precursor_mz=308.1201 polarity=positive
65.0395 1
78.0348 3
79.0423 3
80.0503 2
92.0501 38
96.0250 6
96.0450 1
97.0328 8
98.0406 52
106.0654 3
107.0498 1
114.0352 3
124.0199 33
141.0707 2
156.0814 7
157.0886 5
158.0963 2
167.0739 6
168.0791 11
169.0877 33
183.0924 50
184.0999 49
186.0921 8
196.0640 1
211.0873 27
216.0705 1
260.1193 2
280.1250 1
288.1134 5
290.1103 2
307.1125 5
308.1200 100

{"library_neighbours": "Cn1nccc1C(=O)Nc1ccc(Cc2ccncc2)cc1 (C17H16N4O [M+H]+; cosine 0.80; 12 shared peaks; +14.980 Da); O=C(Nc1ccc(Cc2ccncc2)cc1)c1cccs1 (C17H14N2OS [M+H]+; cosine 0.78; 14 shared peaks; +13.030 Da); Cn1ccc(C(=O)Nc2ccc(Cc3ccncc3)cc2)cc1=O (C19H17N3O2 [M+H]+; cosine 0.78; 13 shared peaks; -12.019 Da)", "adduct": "[M+H]+", "candidate_formulas": "C7H19F2N5O4S (+0.8 ppm), C15H15F2N3O2 (-1.3 ppm), C12H22ClN3O2S (+2.3 ppm), C18H14FN3O (+2.4 ppm), C9H17F4N3O4 (-8.8 ppm); 38 CHNOPSFCl formulas within 10 ppm", "formula": "C18H14FN3O", "name": "3-fluoro-N-{4-[(pyridin-4-yl)methyl]phenyl}pyridine-4-carboxamide", "smiles": "O=C(Nc1ccc(Cc2ccncc2)cc1)c1ccncc1F", "instrument": "Bruker timsTOF Pro 2", "collision_energy": "40 eV", "ccs": "184.3"}
